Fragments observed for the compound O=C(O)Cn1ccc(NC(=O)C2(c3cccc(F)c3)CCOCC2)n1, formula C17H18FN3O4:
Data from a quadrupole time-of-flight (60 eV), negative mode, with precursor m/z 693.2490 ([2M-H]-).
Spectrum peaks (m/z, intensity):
m/z 302.131 | 0.19; 282.125 | 1.00; 252.115 | 0.04; 247.088 | 0.20; 222.093 | 0.33; 179.088 | 1.00; 177.072 | 0.03; 122.035 | 0.15; 108.019 | 0.14.
